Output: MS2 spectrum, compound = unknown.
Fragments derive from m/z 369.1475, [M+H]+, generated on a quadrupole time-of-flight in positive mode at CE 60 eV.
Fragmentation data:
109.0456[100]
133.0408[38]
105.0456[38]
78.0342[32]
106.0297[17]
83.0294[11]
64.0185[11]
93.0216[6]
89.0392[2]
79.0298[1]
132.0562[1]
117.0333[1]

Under [M+H]+, neutral M equals 369.1475 - 1.0073 = 368.1402 Da.
Taking C18H17FN6O2 from the 101 candidates at 10 ppm (+1.4 ppm error, RDBE 13).
Here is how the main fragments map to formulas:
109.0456 C7H6F+, loss of C11H12N6O2; fluorobenzyl
78.0342 C5H4N+, loss of C13H14FN5O2
64.0185 C4H2N+, loss of C14H16FN5O2
Taken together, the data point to O=C(NC1CCN(Cc2ccc(F)cc2)C1=O)c1cnc2c(c1)nnn2C (C18H17FN6O2).
Note: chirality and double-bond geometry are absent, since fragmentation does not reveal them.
